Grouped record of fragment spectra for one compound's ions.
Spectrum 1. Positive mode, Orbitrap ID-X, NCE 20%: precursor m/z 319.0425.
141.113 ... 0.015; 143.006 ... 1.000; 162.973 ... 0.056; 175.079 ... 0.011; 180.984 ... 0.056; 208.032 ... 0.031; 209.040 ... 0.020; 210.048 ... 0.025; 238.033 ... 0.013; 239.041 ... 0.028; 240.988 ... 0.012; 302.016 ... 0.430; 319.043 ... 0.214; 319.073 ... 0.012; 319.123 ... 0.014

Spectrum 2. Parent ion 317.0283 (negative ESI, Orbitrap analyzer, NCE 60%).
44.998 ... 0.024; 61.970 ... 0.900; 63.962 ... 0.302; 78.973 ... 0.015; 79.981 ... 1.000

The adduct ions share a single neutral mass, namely 318.0352 from 319.0425 as [M+H]+; 318.0356 from 317.0283 as [M-H]-.
{"formula": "C11H12ClFN4O2S", "fragments": "from the [M-H]- precursor, 79.981 H2NO2S-; 63.962 O2S-; 61.970 NOS-", "smiles": "NS(=O)(=O)CCc1cn(Cc2ccc(F)c(Cl)c2)nn1"}
